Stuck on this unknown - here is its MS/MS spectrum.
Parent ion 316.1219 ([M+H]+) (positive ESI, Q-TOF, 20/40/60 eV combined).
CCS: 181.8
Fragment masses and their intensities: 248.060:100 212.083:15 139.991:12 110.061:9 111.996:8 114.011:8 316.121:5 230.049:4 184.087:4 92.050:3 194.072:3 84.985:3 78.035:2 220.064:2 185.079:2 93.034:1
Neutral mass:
315.1138
Give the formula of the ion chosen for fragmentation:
C17H19ClN3O+
Fragment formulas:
248.060 C12H11ClN3O+; 139.991 C6H3ClNO+; 111.996 C5H3ClN+
Can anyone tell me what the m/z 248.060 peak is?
C12H11ClN3O+
Neutral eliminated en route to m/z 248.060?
C5H8
Molecular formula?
C17H18ClN3O
Rings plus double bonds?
10
Q: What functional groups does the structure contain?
amide, aniline nitrogen, benzene ring, pyridine, aryl chloride
Propose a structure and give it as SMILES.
O=C(Nc1cccc(NC2CCCC2)c1)c1ccncc1Cl
